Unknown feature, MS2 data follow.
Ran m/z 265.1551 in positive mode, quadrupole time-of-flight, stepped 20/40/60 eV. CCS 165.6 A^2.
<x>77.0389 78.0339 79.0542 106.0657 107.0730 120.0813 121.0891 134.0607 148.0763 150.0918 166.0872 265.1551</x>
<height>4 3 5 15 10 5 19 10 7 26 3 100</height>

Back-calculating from [M+H]+, 265.1551 - 1.0073 yields a neutral mass of 264.1478 Da.
Entry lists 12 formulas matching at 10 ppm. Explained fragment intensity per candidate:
C14H20N2O3 +1.6 ppm, 100%
C8H21N6O2P +5.5 ppm, 65%
C7H17FN8O2 +7.5 ppm, 79%
The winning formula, C14H20N2O3, shows a +1.6 ppm deviation and RDBE 6.
Fragment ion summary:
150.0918 C9H12NO+, loss of C5H9NO2
134.0607 C8H8NO+, loss of C6H13NO2
121.0891 C8H11N+, loss of C6H10NO3
107.0730 C7H9N+, loss of C7H12NO3
106.0657 C7H8N+, loss of C7H13NO3
The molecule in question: (3R,5S)-5-(hydroxymethyl)-1-[6-(propan-2-yl)pyridine-3-carbonyl]pyrrolidin-3-ol (C14H20N2O3), SMILES CC(C)c1ccc(C(=O)N2CC(O)CC2CO)cn1.
Similar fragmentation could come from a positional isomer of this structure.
